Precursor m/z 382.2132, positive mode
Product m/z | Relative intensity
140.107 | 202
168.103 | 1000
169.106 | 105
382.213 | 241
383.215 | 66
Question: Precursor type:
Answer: [M+H]+
Question: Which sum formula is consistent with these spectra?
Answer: C22H27N3O3
Question: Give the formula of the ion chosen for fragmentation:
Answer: C22H28N3O3+
Question: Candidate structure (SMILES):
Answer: Cc1cccc(Oc2ncccc2NC(=O)CN2CCCCCCC2=O)c1C
Question: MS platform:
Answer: Bruker timsTOF Pro 2
Question: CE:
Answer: 20 eV
Question: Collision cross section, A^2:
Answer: 195.4
